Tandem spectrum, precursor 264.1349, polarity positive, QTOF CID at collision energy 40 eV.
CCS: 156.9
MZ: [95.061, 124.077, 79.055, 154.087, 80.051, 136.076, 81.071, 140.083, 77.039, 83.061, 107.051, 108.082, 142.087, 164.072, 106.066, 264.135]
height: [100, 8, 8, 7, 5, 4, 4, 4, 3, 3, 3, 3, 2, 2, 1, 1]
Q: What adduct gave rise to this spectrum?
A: [M+H]+
Q: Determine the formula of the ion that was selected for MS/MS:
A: C13H18N3O3+
Q: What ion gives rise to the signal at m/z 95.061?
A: C5H7N2+
Q: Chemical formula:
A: C13H17N3O3
Q: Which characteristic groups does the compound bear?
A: carboxylic acid, amide, pyrrolidine, pyrazole
Q: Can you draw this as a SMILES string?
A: Cc1cnn(CC(=O)N2C3CCC2C(C(=O)O)C3)c1
